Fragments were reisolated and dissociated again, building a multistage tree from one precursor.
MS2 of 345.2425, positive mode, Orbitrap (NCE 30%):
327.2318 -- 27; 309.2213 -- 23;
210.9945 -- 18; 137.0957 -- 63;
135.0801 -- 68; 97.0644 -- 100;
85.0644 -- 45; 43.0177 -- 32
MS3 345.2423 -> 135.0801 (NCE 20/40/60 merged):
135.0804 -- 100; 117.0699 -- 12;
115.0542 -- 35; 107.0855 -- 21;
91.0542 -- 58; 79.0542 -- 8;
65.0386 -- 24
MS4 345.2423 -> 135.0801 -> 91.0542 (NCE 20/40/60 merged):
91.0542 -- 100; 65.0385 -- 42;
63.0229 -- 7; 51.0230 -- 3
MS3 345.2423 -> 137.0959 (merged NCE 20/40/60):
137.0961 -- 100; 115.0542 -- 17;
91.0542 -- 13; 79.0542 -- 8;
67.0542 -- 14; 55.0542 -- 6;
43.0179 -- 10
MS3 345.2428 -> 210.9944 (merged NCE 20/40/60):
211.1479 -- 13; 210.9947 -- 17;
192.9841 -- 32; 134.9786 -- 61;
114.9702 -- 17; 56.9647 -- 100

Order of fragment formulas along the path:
C22H33O3+ -(C13H22O2)-> C9H11O+ -(C2H4O)-> C7H7+
C22H33O3+ -(C13H20O2)-> C9H13O+
1. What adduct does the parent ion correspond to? [M+H]+
2. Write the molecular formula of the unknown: C22H32O3
3. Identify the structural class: Lipids and lipid-like molecules > Steroids and steroid derivatives > Pregnane steroids
4. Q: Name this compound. medrysone
5. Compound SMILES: C12(C)CC(O)C3C(CC(C)C4=CC(=O)CCC43C)C1CCC2C(C)=O
